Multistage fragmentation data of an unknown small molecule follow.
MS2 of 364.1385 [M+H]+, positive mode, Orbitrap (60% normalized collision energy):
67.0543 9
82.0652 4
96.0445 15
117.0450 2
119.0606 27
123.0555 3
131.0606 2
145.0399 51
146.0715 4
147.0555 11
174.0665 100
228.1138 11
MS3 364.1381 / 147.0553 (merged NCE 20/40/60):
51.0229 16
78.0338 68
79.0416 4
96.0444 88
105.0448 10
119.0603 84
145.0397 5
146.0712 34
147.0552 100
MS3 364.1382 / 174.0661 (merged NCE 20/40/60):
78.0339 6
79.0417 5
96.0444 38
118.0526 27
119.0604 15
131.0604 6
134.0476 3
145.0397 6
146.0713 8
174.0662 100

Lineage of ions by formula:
C17H17F3N5O+, minus C9H10F3N3 gives C8H7N2O+
C17H17F3N5O+, minus C8H9F3N2 gives C9H8N3O+
- Elemental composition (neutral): C17H16F3N5O
- SMILES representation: O=C(c1cnc2ccccn12)N1CCC(n2ccc(C(F)(F)F)n2)CC1
